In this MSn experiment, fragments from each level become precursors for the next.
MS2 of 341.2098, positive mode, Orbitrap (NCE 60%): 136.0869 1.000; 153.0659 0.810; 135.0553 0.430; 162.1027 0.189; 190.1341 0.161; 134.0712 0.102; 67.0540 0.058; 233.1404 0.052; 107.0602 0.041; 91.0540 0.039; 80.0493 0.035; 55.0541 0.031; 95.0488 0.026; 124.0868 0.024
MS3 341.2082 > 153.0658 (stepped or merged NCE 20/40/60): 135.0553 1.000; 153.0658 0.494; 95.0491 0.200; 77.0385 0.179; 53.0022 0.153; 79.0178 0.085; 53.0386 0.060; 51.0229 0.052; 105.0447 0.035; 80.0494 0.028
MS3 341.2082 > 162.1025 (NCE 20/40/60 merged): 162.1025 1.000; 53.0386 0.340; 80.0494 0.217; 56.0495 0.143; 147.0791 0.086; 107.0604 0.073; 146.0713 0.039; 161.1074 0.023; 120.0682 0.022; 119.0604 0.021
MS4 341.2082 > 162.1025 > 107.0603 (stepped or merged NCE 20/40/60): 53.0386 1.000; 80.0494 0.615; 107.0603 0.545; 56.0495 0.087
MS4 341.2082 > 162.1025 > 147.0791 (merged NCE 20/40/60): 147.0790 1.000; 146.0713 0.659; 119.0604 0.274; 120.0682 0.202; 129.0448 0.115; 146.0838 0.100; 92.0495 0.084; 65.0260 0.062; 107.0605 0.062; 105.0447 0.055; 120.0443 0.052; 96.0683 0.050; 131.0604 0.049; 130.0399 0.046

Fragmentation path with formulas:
C18H25N6O+ -(C9H13N3O)-> C9H12N3+ -(C3H5N)-> C6H7N2+
C18H25N6O+ -(C9H13N3O)-> C9H12N3+ -(CH3)-> C8H9N3+
ADDUCT: [M+H]+
FORMULA: C18H24N6O
SMILES: CCc1cc(N2CCC(NC(=O)c3cc4n(n3)CCC4)CC2)ncn1
